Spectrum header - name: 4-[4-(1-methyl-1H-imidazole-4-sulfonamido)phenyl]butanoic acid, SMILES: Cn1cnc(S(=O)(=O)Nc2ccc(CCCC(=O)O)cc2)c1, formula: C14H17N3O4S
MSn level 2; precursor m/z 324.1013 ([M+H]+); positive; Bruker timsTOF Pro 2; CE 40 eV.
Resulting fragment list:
106.066	100
132.081	66
161.084	43
82.053	42
147.023	32
83.061	27
119.073	22
81.045	22
118.066	18
160.077	16
306.091	10
145.007	8
Ion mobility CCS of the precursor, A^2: 164.0
